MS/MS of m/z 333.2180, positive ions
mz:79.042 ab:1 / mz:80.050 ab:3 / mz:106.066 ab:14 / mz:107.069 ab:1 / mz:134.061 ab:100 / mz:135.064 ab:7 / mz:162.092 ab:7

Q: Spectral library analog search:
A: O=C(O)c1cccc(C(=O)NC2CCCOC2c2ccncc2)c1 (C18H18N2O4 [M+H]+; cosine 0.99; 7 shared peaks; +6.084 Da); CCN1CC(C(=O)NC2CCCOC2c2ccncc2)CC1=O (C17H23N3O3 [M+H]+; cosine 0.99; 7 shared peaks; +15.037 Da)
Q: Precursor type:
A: [M+H]+
Q: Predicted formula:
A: C19H28N2O3
Q: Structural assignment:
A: CCC(OC1CCCC1)C(=O)NC1CCCOC1c1ccncc1
Q: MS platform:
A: Bruker timsTOF Pro 2
Q: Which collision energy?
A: 60 eV
Q: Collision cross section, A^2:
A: 184.6
